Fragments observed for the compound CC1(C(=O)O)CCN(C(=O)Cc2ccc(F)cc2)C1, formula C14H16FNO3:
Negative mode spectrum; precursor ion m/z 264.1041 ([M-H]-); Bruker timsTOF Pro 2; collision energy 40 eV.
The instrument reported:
109.046=73 (C7H6F-)
128.072=999 (C6H10NO2-)
Collision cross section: 164.1
